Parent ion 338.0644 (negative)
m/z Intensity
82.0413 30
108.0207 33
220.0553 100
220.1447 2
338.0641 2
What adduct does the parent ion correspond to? [M-H]-
Possible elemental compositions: C14H17N3O3S2 (+1.6 ppm), C17H8F3N5 (-4.4 ppm), C12H14FN7S2 (-5.7 ppm), C13H20Cl2FN3S (-6.6 ppm); 93 CHNOPSFCl formulas within 10 ppm
Suggest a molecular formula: C14H17N3O3S2
MS2 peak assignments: 220.0553 C10H10N3OS-; 108.0207 C4H2N3O-; 82.0413 C3H4N3-
So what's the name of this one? N-[1-(1,1-dioxo-1lambda6-thiolan-3-yl)-1H-pyrazol-5-yl]-2-(thiophen-2-yl)propanamide
Report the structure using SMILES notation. C1CS(=O)(=O)CC1n1nccc1NC(=O)C(C)c1cccs1
MS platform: Bruker timsTOF Pro 2
Which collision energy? stepped 20/40/60 eV
Collision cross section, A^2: 176.3
